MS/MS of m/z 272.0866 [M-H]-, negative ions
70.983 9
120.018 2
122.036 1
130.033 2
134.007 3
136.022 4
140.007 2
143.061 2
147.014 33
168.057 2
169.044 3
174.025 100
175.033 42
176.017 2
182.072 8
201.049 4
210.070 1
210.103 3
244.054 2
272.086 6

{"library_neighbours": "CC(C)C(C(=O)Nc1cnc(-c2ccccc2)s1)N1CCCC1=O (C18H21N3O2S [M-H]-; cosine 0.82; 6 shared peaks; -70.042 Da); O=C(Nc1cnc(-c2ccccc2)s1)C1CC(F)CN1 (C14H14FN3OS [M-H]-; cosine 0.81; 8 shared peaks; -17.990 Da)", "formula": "C14H15N3OS", "precursor_ion": "C14H14N3OS-", "fragments": "201.049 C11H9N2S-; 175.033 C9H7N2S-; 174.025 C9H6N2S-; 169.044 C7H9N2OS-", "groups": "amide, secondary amine, benzene ring, pyrrolidine, thiazole", "smiles": "O=C(Nc1cnc(-c2ccccc2)s1)C1CCCN1", "name": "N-(2-phenyl-1,3-thiazol-5-yl)pyrrolidine-2-carboxamide", "instrument": "Bruker timsTOF Pro 2", "collision_energy": "40 eV", "ccs": "166.0"}
